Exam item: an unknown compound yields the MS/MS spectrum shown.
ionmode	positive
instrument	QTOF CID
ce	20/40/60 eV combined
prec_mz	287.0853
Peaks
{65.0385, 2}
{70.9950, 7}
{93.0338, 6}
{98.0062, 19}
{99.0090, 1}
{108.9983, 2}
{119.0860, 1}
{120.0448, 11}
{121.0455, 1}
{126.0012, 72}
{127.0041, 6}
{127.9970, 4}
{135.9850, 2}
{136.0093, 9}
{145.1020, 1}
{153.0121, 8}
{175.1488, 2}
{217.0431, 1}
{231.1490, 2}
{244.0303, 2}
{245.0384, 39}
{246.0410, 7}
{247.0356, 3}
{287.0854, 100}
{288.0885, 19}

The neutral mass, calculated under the [M+H]+ assumption, is 287.0853 - 1.0073 = 286.0780 Da.
Entry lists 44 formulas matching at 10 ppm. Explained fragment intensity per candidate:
C15H14N2O2S +1.5 ppm, 79%
C12H15FN2O3S -2.5 ppm, 62%
C10H15ClN6S +4.5 ppm, 58%
C10H14F4N2OS +6.0 ppm, 52%
C8H11FN8OS +6.9 ppm, 63%
Consensus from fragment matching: C15H14N2O2S (+1.5 ppm error, RDBE 10).
Subformula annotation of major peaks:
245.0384 C12H9N2O2S+, loss of propene (C3H6)
153.0121 C6H5N2OS+, loss of C9H10O
136.0093 C6H4N2S+, loss of C9H11O2
93.0338 C6H5O+, loss of C9H10N2OS
Fragments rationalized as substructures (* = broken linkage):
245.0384 *Oc1ccc(Oc2ncnc3ccsc23)cc1
153.0121 *Oc1ncnc2ccsc12
136.0093 *c1ncnc2ccsc12
The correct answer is 4-[4-(propan-2-yloxy)phenoxy]thieno[3,2-d]pyrimidine, C15H14N2O2S, SMILES CC(C)Oc1ccc(Oc2ncnc3ccsc23)cc1.
